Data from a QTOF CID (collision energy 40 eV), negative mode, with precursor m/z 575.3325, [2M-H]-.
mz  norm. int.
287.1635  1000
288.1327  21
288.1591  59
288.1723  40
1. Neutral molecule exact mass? 288.1699
2. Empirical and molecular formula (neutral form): C14H20N6O
